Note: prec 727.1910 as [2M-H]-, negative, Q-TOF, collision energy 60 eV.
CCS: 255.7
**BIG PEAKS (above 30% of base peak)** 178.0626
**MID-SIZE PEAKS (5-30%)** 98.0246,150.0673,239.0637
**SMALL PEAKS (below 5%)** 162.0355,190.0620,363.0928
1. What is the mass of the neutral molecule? 364.0983
2. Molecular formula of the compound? C16H14F2N4O4
3. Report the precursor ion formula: C32H27F4N8O8-
4. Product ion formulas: 178.0626 C8H8N3O2-; 150.0673 C7H8N3O-; 98.0246 C4H4NO2-
5. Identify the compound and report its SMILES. O=C(O)Cn1ccc(NC(=O)C2CC(=O)N(c3ccc(F)cc3F)C2)n1
6. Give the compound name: 2-{3-[1-(2,4-difluorophenyl)-5-oxopyrrolidine-3-amido]-1H-pyrazol-1-yl}acetic acid
